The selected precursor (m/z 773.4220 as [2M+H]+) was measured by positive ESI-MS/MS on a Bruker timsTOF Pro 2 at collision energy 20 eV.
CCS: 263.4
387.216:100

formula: C19H26N6O3
